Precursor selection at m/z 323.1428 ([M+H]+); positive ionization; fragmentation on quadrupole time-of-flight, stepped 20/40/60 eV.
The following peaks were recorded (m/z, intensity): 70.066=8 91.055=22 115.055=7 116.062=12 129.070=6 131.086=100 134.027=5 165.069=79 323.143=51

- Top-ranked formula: C16H22N2O3S
- Compound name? 1-[2-(2,3-dihydro-1H-inden-5-yl)acetyl]-N-methylpyrrolidine-3-sulfonamide
- Assigned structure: CNS(=O)(=O)C1CCN(C(=O)Cc2ccc3c(c2)CCC3)C1
